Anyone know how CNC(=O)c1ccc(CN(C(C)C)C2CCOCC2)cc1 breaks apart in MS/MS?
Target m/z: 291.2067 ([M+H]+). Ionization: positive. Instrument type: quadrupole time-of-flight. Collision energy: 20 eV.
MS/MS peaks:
120.082 11 C8H10N+
142.123 4 C8H16NO+
148.076 100 C9H10NO+
207.150 44 C12H19N2O+
219.150 5 C13H19N2O+
249.161 6 C14H21N2O2+
291.207 88 C17H27N2O2+
CCS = 175.8
